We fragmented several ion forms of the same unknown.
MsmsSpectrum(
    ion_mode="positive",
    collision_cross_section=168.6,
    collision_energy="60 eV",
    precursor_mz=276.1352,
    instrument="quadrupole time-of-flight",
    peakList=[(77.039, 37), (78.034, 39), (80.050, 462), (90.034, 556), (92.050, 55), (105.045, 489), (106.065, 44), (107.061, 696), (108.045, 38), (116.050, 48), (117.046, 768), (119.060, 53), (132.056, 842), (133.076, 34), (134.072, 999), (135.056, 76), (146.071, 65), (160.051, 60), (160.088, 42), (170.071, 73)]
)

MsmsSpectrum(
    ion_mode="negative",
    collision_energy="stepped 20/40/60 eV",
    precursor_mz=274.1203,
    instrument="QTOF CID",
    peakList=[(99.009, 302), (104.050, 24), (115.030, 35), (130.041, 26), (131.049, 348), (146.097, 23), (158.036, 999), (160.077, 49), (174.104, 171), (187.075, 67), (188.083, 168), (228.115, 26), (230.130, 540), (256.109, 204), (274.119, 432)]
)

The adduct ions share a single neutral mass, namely 275.1279 from 276.1352 as [M+H]+, 275.1276 from 274.1203 as [M-H]-.
FORMULA	C14H17N3O3
FRAGMENTS	from the [M-H]- precursor, 256.109 C14H14N3O2-, 230.130 C13H16N3O-, 174.104 C10H12N3-, 158.036 C8H4N3O-, 99.009 C4H3O3-
SMILES	CC(C)n1cc2ccc(NC(=O)CCC(=O)O)cc2n1
